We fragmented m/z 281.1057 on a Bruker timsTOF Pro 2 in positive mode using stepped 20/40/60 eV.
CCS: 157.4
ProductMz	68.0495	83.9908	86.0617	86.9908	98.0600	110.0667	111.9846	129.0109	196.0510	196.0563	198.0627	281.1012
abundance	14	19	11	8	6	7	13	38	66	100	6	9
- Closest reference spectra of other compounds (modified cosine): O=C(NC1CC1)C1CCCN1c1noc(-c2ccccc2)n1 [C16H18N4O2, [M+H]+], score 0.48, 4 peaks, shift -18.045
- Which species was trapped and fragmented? [M+H]+
- Formula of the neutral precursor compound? C12H16N4O2S
- Can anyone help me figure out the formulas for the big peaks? 98.0600 C5H8NO+; 86.0617 C4H8NO+; 68.0495 C4H6N+
- Identify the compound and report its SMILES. O=C(CCN1CCCC1=O)Nc1nc(C2CC2)ns1
